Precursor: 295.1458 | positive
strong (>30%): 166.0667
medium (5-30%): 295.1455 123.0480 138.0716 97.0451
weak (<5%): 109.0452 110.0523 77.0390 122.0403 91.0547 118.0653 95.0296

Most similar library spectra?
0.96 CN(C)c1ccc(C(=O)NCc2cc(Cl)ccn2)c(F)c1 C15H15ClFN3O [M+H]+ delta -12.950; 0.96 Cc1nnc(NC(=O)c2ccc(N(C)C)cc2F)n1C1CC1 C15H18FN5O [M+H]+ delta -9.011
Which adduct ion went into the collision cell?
[M+H]+
Formula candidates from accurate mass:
C15H19FN2O3 (+1.9 ppm), C10H23ClN6S (-2.8 ppm), C10H19F5N2O2 (+6.3 ppm), C15H19F5 (-7.4 ppm); 25 CHNOPSFCl formulas within 10 ppm
Chemical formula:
C15H19FN2O3
Major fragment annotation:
166.0667 C9H9FNO+, 138.0716 C8H9FN+, 123.0480 C7H6FN+
What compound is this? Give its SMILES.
CC1CN(C(=O)c2ccc(N(C)C)cc2F)CC1C(=O)O
Which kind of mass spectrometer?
Bruker timsTOF Pro 2
CE:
stepped 20/40/60 eV
CCS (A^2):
167.7
